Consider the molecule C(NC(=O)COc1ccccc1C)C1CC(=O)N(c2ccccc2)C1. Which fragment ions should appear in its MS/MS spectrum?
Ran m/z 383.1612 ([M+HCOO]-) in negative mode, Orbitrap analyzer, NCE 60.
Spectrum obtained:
30-100%: [44.9977 107.0498 [C7H7O-]]
5-30%: [106.0657 [C7H8N-] 160.0761 [C10H10NO-]]
0-5%: [174.0919 [C11H12NO-] 92.0501 [C6H6N-]]
